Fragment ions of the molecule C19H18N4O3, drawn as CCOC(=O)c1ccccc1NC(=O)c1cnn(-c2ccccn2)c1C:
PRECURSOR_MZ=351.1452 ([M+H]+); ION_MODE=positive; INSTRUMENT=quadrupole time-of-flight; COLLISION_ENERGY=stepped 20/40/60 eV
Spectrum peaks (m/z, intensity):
| m/z | rel. int. | ion |
|---|---|---|
| 351.1460 | 6 | C19H19N4O3+ |
| 186.0676 | 100 | C10H8N3O+ |
| 145.0401 | 7 |  |
| 131.0612 | 2 |  |
| 78.0344 | 10 | C5H4N+ |
Collision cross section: 187.0
